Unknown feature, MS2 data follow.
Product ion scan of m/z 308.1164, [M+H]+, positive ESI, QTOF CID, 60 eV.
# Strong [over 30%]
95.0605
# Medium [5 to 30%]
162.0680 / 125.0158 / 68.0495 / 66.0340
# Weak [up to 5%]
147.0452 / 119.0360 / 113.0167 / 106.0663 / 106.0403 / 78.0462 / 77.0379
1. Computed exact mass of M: 307.1088
2. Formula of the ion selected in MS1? C15H19ClN3O2+
3. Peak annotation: 125.0158 C7H6Cl+; 95.0605 C5H7N2+; 66.0340 C4H4N+
4. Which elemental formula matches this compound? C15H18ClN3O2
5. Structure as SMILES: c1c(CCNCc2c[nH]nc2C)cc2c(c1Cl)OCCO2
